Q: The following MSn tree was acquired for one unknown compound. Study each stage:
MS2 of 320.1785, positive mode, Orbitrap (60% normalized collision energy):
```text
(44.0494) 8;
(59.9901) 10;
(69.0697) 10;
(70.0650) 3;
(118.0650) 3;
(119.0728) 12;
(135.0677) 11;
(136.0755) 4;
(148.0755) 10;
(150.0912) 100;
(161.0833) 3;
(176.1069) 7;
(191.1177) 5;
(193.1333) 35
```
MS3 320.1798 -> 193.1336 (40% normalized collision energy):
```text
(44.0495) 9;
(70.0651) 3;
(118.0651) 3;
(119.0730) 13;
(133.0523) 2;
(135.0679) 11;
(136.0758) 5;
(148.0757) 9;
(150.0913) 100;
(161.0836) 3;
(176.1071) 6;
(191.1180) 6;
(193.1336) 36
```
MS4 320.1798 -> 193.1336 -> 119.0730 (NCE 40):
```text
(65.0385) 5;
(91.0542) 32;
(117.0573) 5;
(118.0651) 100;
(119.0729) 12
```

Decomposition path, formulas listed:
C17H26N3OS+ -(C6H9NS)-> C11H17N2O+ -(C3H8NO)-> C8H9N+
Adduct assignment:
[M+H]+
What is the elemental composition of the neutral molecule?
C17H25N3OS
SMILES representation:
C1CN(C(=S)NC2CCCC2)CCN1c1cccc(OC)c1
Name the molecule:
N-cyclopentyl-4-(3-methoxyphenyl)piperazine-1-carbothioamide
